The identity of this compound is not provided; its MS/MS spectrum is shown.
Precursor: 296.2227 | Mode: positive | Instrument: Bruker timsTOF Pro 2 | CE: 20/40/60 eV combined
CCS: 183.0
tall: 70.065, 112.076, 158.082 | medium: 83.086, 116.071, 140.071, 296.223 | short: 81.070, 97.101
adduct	[M+H]+
formula	C17H29NO3
smiles	CC(=O)N1CCCC1C(=O)OC1CCC(C(C)(C)C)CC1
